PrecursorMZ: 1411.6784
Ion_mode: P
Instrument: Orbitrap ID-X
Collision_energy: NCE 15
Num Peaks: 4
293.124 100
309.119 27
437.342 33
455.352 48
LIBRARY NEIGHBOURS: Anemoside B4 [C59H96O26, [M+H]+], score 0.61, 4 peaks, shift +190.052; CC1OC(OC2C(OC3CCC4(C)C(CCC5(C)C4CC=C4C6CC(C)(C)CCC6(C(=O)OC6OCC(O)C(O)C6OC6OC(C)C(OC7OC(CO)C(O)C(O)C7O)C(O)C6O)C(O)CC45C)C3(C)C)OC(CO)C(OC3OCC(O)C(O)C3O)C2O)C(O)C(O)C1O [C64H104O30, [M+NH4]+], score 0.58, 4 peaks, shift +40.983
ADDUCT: [M+H]+
FORMULA: C66H106O32
CLASS: Prenol lipids / Terpene glycosides
GROUPS: carboxylic acid; ester; alcohol; glycoside
SMILES: O1C(C)C(OC2OC(C)C(O)C(O)C2O)C(O)C(O)C1OC1C(OC(=O)C23CCC(C)(C)CC2C2=CCC4C5(C)CCC(OC6OC(C(=O)O)C(O)C(O)C6OC6OC(CO)C(O)C(OC7OC(C)C(O)C(O)C7O)C6O)C(C)(CO)C5CCC4(C)C2(C)CC3)OC(CO)C(O)C1O
